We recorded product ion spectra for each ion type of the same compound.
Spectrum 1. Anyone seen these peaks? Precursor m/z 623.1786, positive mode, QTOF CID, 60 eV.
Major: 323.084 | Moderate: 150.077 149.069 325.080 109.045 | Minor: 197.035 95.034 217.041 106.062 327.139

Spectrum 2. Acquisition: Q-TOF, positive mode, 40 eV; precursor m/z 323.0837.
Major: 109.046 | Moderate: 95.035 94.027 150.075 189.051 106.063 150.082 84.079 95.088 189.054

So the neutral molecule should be 300.0947 from 623.1786 as [2M+Na]+, 300.0945 from 323.0837 as [M+Na]+.
Question: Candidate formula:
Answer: C13H17FN2O3S
Question: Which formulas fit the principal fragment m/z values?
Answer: from the [M+Na]+ precursor, 150.082 C5H14N2OS+, 109.046 C7H6F+, 106.063 C5H9NNa+, 94.027 C3H5NNaO+, 84.079 C5H10N+
Question: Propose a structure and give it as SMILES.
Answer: NC(=O)C1CCCN(S(=O)(=O)Cc2ccc(F)cc2)C1
